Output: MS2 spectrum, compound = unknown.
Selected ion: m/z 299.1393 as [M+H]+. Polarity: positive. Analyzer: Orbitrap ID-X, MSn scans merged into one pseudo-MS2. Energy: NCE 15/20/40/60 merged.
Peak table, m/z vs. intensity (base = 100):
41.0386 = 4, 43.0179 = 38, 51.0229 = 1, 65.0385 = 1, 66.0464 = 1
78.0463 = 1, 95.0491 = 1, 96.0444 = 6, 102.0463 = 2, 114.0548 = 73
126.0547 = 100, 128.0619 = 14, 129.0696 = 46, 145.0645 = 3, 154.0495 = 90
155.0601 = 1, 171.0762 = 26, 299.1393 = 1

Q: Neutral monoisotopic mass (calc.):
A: 298.1317
Q: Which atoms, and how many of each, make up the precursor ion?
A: C17H19N2O3+
Q: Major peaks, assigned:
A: 154.0495 C7H8NO3+, 126.0547 C6H8NO2+, 114.0548 C5H8NO2+
Q: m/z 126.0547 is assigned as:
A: C6H8NO2+
Q: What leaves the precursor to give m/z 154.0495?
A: C10H11N
Q: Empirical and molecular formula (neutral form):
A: C17H18N2O3
Q: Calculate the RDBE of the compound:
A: 10
Q: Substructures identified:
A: amide, benzene ring, pyrrolidine
Q: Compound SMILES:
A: c1ccc2c(c1)C1CCC2N1C(=O)COCc1cc(C)on1
